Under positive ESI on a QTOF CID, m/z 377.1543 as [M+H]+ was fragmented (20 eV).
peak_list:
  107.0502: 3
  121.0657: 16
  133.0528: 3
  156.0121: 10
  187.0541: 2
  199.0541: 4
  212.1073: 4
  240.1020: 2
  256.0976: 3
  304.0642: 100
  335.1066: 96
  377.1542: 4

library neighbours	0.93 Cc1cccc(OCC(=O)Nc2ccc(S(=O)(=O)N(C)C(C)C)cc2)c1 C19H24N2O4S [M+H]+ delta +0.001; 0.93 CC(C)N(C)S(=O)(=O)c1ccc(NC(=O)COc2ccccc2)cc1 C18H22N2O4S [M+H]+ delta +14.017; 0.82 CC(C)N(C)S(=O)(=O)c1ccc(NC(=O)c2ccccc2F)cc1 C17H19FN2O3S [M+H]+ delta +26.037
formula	C19H24N2O4S
smiles	Cc1ccccc1OCC(=O)Nc1ccc(S(=O)(=O)N(C)C(C)C)cc1
